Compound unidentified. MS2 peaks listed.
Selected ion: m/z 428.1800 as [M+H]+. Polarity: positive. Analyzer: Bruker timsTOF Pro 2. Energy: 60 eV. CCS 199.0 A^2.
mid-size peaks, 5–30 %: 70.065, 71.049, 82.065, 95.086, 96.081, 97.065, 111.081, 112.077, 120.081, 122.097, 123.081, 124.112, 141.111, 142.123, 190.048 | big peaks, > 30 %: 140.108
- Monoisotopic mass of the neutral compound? 427.1719
- What's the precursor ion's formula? C20H25F3N3O4+
- Label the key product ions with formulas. 142.123 C8H16NO+; 140.108 C8H14NO+; 70.065 C4H8N+
- Which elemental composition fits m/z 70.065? C4H8N+
- m/z 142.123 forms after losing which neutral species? C12H9F3N2O3
- Any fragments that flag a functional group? 70.065 = pyrrolinium (proline/pyrrolidine immonium)
- Elemental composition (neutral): C20H24F3N3O4
- In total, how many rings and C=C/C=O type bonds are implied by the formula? 9
- Which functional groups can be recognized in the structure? lactam; urea; benzene ring; pyrrolidine; trifluoromethyl
- Proposed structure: O=C1C(NC(=O)N2CCCC2C2CCCO2)CCN1c1cccc(OC(F)(F)F)c1
